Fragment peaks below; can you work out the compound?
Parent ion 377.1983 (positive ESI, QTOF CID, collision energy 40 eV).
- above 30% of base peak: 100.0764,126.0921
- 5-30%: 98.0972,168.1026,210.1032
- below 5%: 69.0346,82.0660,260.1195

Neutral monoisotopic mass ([M+H]+): 377.1983 - 1.0073 = 376.1910 Da
Tolerance 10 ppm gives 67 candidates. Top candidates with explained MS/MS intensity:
C19H25FN4O3 -0.1 ppm, 100%
C20H29N2O3P -1.5 ppm, 100%
C22H24N4O2 +2.9 ppm, 100%
Candidate C22H24N4O2 preferred (+2.9 ppm, RDBE 13); candidates such as C19H25FN4O3 achieve the same coverage only with more heteroatom kinds.
Top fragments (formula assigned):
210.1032 C13H12N3+, loss of C9H13NO2
168.1026 C9H14NO2+, loss of C13H11N3
126.0921 C7H12NO+, loss of C15H13N3O
100.0764 C5H10NO+, loss of C17H15N3O
98.0972 C6H12N+, loss of C16H13N3O2
69.0346 C4H5O+, loss of C18H20N4O
The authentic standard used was N-[2-(1H-1,3-benzodiazol-2-yl)phenyl]-3-(2-oxopiperidin-1-yl)butanamide, C22H24N4O2, SMILES C(C(=O)Nc1ccccc1-c1nc2ccccc2[nH]1)C(C)N1CCCCC1=O.
